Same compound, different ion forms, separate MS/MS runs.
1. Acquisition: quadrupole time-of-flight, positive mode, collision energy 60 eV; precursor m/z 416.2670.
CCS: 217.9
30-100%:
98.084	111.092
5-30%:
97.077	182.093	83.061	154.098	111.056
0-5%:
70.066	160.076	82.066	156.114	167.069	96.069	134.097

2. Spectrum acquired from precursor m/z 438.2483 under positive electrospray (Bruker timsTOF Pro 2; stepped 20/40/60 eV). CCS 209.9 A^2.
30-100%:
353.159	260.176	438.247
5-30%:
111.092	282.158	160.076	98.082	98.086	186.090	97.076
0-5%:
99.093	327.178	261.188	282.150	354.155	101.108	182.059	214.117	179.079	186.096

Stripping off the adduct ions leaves 415.2597 from 416.2670 as [M+H]+; 415.2591 from 438.2483 as [M+Na]+.
- what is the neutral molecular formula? C22H33N5O3
- Determine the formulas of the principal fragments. from the [M+H]+ precursor, 182.093 C8H12N3O2+; 111.092 C6H11N2+; 98.084 C5H10N2+; 97.077 C5H9N2+; 83.061 C4H7N2+
- SMILES: Cc1cccc(NC(=O)CN2CCN(CC(=O)NC(=O)NC3CCCC3)CC2)c1C
